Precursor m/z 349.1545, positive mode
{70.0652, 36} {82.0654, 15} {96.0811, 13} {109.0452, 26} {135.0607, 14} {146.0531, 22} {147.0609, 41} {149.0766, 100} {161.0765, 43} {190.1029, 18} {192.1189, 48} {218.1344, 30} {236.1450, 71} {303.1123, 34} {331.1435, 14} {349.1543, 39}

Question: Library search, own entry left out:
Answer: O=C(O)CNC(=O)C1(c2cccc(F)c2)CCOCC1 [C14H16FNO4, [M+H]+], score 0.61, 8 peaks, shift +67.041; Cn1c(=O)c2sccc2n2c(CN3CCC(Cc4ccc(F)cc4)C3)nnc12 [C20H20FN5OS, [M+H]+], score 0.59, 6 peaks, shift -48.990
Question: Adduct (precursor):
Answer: [M+H]+
Question: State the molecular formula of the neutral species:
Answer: C16H20F4N2O2
Question: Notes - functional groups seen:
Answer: amide; alcohol; tertiary amine; benzene ring; piperidine; trifluoromethyl; aryl fluoride
Question: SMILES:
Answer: O=C(NC1CN(CCCO)CCC1c1ccc(F)cc1)C(F)(F)F
Question: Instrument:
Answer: Bruker timsTOF Pro 2
Question: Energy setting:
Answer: 40 eV
Question: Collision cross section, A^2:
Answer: 178.2
